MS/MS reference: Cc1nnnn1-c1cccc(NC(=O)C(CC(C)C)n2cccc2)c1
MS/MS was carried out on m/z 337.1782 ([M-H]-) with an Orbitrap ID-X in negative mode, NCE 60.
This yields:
strong (>30%): 66.034 [C4H4N-] 145.064 146.072 158.035 172.051
medium (5-30%): 104.037 [C6H4N2-] 131.048 131.061
